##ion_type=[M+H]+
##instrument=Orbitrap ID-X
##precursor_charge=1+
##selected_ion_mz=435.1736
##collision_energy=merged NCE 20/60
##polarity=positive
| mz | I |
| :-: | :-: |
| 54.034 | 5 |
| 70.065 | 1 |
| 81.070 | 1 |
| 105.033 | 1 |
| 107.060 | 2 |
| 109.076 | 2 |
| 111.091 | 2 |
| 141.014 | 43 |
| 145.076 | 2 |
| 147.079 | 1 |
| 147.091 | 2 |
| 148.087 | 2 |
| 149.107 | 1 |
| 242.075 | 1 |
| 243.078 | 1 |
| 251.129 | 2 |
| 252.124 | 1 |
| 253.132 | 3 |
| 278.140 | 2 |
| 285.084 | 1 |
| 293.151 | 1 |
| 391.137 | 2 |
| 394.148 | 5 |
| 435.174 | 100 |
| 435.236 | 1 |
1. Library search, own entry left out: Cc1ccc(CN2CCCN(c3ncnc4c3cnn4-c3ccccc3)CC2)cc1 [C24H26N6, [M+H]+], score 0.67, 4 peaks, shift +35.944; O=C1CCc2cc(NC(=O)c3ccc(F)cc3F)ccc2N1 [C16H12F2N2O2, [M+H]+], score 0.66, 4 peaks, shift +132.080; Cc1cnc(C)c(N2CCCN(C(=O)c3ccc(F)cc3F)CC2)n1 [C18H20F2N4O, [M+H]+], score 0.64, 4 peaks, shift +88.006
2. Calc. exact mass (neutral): 434.1667
3. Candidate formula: C23H20F2N6O
4. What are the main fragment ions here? 141.014 C7H3F2O+
5. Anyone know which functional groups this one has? amide, aniline nitrogen, benzene ring, pyrazole, aryl fluoride
6. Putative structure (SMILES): Cc1nn(-c2ccc(Nc3ccc(NC(=O)c4c(F)cccc4F)cc3)nn2)c(C)c1C
